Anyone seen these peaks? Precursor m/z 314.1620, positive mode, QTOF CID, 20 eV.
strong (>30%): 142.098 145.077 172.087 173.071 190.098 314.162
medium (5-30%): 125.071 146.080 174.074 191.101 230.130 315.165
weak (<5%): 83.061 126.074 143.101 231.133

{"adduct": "[M+H]+", "neutral_mass": "313.1539", "precursor_ion": "C16H20N5O2+", "fragments": "190.098 C10H12N3O+; 173.071 C10H9N2O+; 172.087 C10H10N3+; 145.077 C9H9N2+; 142.098 C6H12N3O+", "formula": "C16H19N5O2", "rdbe": "10", "groups": "amide; benzene ring; pyrazole", "smiles": "Cc1nc(C(C)(C)NC(=O)Cc2nn(C)c3ccccc23)no1"}
